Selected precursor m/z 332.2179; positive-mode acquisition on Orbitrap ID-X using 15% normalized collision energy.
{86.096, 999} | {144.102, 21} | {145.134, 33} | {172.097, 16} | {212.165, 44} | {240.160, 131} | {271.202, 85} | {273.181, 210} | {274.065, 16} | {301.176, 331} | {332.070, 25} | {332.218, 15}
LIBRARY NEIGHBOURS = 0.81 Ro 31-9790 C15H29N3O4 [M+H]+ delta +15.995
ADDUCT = [M+H]+
NEUTRAL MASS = 331.2107
FORMULA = C15H29N3O5
FRAGMENTS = 301.176 C14H25N2O5+; 273.181 C13H25N2O4+; 271.202 C14H27N2O3+; 240.160 C13H22NO3+; 86.096 C5H12N+
RDBE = 3
NAME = Marimastat
SMILES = CNC(=O)C(NC(=O)C(CC(C)C)C(O)C(=O)NO)C(C)(C)C
